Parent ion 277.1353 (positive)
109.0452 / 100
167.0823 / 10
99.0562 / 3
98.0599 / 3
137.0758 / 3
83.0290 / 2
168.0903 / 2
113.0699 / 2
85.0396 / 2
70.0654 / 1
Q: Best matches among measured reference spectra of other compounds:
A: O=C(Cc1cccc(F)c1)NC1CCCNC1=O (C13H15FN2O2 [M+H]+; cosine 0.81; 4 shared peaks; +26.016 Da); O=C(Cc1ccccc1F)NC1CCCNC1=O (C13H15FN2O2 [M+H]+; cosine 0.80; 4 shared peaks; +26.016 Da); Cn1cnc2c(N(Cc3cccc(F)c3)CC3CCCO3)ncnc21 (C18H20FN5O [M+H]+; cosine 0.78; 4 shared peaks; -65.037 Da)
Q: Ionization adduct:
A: [M+H-NH3]+
Q: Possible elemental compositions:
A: C17H24ClNO (-0.2 ppm), C15H20FN3O2 (+2.1 ppm), C8H17F2N9O (+7.4 ppm); 14 CHNOPSFCl formulas within 10 ppm
Q: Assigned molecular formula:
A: C15H20FN3O2
Q: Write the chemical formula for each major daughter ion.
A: 167.0823 C8H11N2O2+; 109.0452 C7H6F+
Q: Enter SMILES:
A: N1(C(N)=O)CCC(NC(=O)C(C)Cc2cccc(F)c2)C1
Q: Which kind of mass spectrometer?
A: Bruker timsTOF Pro 2
Q: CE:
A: 40 eV
Q: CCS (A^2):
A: 157.1
